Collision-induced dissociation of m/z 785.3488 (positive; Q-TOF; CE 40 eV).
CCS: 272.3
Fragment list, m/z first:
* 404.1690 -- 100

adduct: [2M+Na]+
formula: C20H23N5O3
fragments: 404.1690 C20H23N5NaO3+
